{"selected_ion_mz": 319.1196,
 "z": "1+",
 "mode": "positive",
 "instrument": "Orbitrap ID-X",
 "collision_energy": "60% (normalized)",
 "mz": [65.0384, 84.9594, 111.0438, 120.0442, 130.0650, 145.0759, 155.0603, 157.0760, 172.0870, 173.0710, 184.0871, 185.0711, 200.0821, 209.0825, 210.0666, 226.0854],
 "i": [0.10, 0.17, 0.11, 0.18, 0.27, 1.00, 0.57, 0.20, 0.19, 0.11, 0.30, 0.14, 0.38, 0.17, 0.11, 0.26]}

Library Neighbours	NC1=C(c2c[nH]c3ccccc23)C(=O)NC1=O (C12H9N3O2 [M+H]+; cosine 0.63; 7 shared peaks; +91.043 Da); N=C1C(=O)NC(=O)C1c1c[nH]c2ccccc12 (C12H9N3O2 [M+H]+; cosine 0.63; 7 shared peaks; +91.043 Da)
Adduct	[M+H]+
Neutral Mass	318.1117
Formula	C18H14N4O2
Precursor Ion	C18H15N4O2+
Fragments	210.0666 C12H8N3O+; 209.0825 C12H9N4+; 200.0821 C11H10N3O+; 184.0871 C11H10N3+; 111.0438 C6H7O2+; 65.0384 C5H5+
Class	Organoheterocyclic compounds > Pyrroles > Substituted pyrroles
Smiles	Nc1cccc(-c2cc3c(Oc4cccc(O)c4)ncnc3[nH]2)c1
